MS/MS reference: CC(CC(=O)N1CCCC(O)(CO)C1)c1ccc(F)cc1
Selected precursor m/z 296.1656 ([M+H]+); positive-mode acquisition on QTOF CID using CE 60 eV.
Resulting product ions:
strong (above 30% of base peak) | 77.0394 / 96.0815 [C6H10N+] / 103.0548 / 123.0610 [C8H8F+]
medium (5-30%) | 80.0502 / 81.0578 [C5H7N+] / 83.0737 [C5H9N+] / 84.0814 [C5H10N+] / 109.0452 [C7H6F+]
weak (below 5%) | 68.0502 [C4H6N+] / 79.0550 / 82.0656 [C5H8N+] / 97.0457 [C6H6F+] / 101.0392 / 102.0472 / 114.0920 [C6H12NO+] / 121.0456 [C8H6F+]
CCS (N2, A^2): 168.0
